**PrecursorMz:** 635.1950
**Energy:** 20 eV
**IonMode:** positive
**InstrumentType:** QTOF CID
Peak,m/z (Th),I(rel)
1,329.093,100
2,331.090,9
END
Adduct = [2M+Na]+
Neutral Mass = 306.1038
Formula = C15H18N2O3S
Fragments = 329.093 C15H18N2NaO3S+
Rdbe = 8
